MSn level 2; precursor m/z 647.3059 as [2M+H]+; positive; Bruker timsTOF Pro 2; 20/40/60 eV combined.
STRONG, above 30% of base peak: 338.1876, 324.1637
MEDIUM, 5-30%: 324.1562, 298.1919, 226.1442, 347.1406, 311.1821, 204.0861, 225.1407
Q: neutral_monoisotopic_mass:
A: 323.1495
Q: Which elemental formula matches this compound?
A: C16H17N7O
Q: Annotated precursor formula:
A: C32H35N14O2+
Q: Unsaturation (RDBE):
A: 12
Q: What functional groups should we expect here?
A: lactam, pyridine
Q: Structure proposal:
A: CN1C(=O)CC(CNc2nccn3cnnc23)C1c1cccnc1
